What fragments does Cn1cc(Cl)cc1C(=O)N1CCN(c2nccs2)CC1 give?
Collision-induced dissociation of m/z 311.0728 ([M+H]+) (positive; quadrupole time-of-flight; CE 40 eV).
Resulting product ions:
142.006/100 "C6H5ClNO+"
114.011/12 "C5H5ClN+"
87.000/6
78.034/4 "C5H4N+"
